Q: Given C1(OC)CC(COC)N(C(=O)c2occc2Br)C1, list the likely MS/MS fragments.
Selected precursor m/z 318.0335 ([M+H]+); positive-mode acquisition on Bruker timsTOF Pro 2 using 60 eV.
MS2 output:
# strong [> 30 %]
172.924 [C5H2BrO2+] / 116.934 [C3H2Br+]
# medium [5–30 %]
144.929 [C4H2BrO+] / 128.934 [C4H2Br+] / 158.945
Collision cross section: 158.5
